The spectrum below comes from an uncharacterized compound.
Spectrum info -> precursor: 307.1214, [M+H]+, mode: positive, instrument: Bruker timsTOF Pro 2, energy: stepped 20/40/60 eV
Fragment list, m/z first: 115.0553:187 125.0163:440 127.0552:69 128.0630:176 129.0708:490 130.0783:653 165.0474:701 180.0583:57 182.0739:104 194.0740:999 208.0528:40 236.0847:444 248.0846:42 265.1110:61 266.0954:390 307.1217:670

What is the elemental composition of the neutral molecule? C16H19ClN2O2
Groups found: amide, benzene ring, pyrrolidine, aryl chloride
Structure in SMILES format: N1(C(=O)C2CN(C(C)=O)C2)CCCC1c1ccccc1Cl
Known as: 1-{3-[2-(2-chlorophenyl)pyrrolidine-1-carbonyl]azetidin-1-yl}ethan-1-one
